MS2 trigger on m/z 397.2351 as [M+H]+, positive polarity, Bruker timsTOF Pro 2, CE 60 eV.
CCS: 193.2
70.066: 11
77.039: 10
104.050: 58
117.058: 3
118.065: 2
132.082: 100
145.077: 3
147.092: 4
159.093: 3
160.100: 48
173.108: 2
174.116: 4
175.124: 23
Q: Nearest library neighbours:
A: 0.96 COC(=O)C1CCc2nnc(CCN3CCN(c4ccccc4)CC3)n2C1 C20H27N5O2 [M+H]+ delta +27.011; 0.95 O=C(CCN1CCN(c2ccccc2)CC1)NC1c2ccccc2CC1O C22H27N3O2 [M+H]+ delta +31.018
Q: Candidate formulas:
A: C21H28N6O2 (+1.1 ppm), C21H36N2OS2 (+2.3 ppm), C19H38FO3PS (+3.8 ppm), C22H37O2PS (+6.7 ppm); 55 CHNOPSFCl formulas within 10 ppm
Q: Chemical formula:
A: C21H28N6O2
Q: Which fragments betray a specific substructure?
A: 77.039 = phenyl, 70.066 = pyrrolinium (proline/pyrrolidine immonium)
Q: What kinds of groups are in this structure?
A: amide, lactam, tertiary amine, aniline nitrogen, benzene ring, piperazine, pyrazole
Q: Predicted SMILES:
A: Cn1cc(N2CCC(NC(=O)CCN3CCN(c4ccccc4)CC3)C2=O)cn1
Q: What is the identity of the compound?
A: N-[1-(1-methyl-1H-pyrazol-4-yl)-2-oxopyrrolidin-3-yl]-3-(4-phenylpiperazin-1-yl)propanamide
